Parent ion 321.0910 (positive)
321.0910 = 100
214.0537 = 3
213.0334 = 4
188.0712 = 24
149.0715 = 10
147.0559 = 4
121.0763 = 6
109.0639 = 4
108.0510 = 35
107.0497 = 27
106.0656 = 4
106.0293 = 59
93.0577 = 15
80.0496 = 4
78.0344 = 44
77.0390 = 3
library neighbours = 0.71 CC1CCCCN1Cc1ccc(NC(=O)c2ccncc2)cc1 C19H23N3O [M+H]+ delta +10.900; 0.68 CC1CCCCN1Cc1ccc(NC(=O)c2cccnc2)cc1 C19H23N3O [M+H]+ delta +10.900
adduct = [M+H]+
formula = C15H16N2O4S
precursor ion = C15H17N2O4S+
fragments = 149.0715 C8H9N2O+; 107.0497 C7H7O+; 106.0293 C6H4NO+; 93.0577 C6H7N+; 78.0344 C5H4N+
smiles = Cc1ccc(C2CS(=O)(=O)CCN2C(=O)c2cccnc2)o1
instrument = Bruker timsTOF Pro 2
collision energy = stepped 20/40/60 eV
ccs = 174.9
